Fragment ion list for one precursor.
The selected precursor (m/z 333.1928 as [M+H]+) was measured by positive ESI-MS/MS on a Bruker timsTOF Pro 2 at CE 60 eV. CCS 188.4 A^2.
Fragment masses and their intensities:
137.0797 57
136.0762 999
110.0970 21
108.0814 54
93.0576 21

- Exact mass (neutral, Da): 332.1848
- Which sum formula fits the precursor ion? C17H25N4O3+
- Note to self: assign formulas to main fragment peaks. 136.0762 C8H10NO+; 108.0814 C7H10N+
- Which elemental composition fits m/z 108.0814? C7H10N+
- Neutral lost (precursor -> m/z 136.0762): C9H15N3O2
- Proposed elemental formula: C17H24N4O3
- Degrees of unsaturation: 8
- Detected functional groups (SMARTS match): amide; alcohol
- Structure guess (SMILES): Cc1noc(C2CC(O)C(CNC(=O)c3cc(C)n(C)c3C)C2)n1
